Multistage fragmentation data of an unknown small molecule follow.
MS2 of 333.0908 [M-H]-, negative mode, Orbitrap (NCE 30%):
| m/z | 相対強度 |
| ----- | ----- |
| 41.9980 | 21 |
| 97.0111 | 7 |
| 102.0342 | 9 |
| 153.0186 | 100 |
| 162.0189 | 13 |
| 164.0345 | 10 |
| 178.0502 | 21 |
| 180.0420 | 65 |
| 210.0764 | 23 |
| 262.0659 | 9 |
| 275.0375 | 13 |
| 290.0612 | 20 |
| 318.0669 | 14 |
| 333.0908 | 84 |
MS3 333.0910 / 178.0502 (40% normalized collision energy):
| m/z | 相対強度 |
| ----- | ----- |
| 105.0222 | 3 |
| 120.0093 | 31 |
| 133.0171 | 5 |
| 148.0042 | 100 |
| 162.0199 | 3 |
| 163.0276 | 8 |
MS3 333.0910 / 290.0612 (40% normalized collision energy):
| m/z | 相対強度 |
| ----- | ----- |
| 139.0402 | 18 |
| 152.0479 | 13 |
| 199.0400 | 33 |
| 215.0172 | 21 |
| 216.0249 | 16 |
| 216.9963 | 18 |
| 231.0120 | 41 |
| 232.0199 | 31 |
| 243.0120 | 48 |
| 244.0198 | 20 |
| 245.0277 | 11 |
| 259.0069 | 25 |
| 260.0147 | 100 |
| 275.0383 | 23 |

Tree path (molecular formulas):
C16H17N2O4S-, minus C7H9NOS gives C9H8NO3-
C16H17N2O4S-, minus CH3N2 gives C15H14O4S-
Question: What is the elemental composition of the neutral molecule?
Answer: C16H18N2O4S
Question: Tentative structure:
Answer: COc1cc(C(=O)NN=Cc2ccsc2C)cc(OC)c1OC
